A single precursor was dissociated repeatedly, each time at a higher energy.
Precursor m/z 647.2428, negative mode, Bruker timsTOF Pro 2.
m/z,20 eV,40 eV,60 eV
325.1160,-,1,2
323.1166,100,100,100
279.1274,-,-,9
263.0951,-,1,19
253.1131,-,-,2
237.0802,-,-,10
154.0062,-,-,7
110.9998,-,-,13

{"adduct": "[2M-H]-", "formula": "C16H21ClN2O3", "smiles": "O=C(O)CCCN1CCCN(C(=O)c2ccc(Cl)cc2)CC1", "name": "4-[4-(4-chlorobenzoyl)-1,4-diazepan-1-yl]butanoic acid"}
